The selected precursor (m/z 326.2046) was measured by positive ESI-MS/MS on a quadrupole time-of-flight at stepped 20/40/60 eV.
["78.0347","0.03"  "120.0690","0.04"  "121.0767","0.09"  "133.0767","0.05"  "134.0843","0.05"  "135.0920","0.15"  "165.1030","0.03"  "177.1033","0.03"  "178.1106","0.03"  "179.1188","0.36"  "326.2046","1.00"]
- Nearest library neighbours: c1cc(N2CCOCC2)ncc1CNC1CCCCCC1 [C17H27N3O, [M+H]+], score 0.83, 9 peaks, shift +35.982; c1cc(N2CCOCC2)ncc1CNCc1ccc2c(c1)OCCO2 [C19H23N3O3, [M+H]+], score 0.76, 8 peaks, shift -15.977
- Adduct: [M+H]+
- What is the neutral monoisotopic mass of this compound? 325.1966
- Which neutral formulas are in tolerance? C17H25F2N3O (+2.3 ppm), C15H30F2NO2P (-2.8 ppm), C14H32ClN3OS (+5.7 ppm); 19 CHNOPSFCl formulas within 10 ppm
- MolecularFormula: C17H25F2N3O
- Main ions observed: 179.1188 C10H15N2O+, 135.0920 C8H11N2+, 134.0843 C8H10N2+
- What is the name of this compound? 2,2-difluoro-N-{[6-(morpholin-4-yl)pyridin-3-yl]methyl}cycloheptan-1-amine
- Please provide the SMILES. FC1(F)CCCCCC1NCc1ccc(N2CCOCC2)nc1
